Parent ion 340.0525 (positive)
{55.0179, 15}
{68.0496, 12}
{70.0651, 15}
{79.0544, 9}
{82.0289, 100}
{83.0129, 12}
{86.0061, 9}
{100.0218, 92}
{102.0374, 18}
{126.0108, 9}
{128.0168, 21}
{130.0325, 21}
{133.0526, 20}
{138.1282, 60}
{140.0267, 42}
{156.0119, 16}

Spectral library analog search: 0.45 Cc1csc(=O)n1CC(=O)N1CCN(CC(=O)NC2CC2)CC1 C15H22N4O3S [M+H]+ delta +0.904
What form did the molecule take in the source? [M+H]+
What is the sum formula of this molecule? C14H14ClN3O3S
Parent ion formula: C14H15ClN3O3S+
Fragment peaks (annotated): 156.0119 C6H6NO2S+; 140.0267 C7H7ClN+; 126.0108 C6H5ClN+; 79.0544 C6H7+
Instrument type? Orbitrap ID-X
Collision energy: 60% (normalized)
